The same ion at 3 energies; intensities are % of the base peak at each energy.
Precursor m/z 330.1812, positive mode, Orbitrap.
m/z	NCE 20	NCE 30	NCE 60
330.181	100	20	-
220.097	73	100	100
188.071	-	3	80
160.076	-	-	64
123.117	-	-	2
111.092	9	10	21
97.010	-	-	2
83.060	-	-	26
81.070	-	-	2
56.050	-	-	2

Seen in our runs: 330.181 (C18H24N3O3+) tops the low-energy scan, 220.097 (C12H14NO3+) tops the high-energy scan.
Adduct	[M+H]+
Formula	C18H23N3O3
Smiles	C1(C)=C(C(=O)OC)C(c2cn(CC)nc2C)C2=C(CCCC2=O)N1
Name	methyl 4-(1-ethyl-3-methyl-1H-pyrazol-4-yl)-2-methyl-5-oxo-1,4,5,6,7,8-hexahydro-3-quinolinecarboxylate
